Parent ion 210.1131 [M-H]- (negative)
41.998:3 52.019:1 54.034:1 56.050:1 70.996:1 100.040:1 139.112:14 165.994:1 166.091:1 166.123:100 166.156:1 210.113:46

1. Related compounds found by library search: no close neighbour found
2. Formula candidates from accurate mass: C9H19F2NS (-1.2 ppm), C6H18ClN5O (+1.8 ppm), C11H17NO3 (-2.2 ppm), C5H18N5O2P (+2.7 ppm)
3. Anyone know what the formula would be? C11H17NO3
4. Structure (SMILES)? O=C(C1CCCCC1)N1CC(C(=O)O)C1
5. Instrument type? Orbitrap ID-X
6. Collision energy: stepped or merged NCE 20/30/60
